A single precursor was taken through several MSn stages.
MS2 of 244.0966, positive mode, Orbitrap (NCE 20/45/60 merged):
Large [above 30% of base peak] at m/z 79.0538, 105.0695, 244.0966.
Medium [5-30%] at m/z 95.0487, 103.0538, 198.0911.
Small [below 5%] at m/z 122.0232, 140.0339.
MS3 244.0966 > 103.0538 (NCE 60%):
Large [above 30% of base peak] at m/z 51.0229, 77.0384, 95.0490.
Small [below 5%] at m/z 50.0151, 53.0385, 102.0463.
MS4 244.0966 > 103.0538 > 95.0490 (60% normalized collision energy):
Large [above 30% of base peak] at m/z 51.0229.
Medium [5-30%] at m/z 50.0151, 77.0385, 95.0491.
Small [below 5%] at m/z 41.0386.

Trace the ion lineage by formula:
C14H14NO3+ -(C6H7NO3)-> C8H7+
ADDUCT: [M+H]+
FORMULA: C14H13NO3
SMILES: Cc1ccc(-n2cc(C(=O)O)ccc2=O)cc1C
